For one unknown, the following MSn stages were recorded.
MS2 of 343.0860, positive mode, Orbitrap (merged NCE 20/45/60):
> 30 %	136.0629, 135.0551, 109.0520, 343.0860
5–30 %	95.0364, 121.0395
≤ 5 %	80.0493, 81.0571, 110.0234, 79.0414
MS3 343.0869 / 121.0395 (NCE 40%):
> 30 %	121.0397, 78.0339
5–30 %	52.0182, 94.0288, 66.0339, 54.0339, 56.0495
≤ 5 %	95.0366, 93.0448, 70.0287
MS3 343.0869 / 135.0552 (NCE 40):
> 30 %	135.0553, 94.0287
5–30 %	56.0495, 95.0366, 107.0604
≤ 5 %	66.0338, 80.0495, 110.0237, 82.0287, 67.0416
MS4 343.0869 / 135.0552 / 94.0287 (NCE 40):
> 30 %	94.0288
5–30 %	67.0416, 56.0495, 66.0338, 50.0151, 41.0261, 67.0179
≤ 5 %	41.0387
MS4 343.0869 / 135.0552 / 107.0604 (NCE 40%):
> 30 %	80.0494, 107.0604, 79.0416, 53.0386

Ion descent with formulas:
C16H15N4O3S+, minus C10H10N2O2S gives C6H5N2O+
C16H15N4O3S+, minus C9H8N2O2S gives C7H7N2O+, minus C2H3N gives C5H4NO+
C16H15N4O3S+, minus C9H8N2O2S gives C7H7N2O+, minus CO gives C6H7N2+
Precursor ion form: [M+H]+. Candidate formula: C16H14N4O3S. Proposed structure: O=S(=O)(c1cnn(-c2ccccc2)c1)N1CCOc2ccncc21.
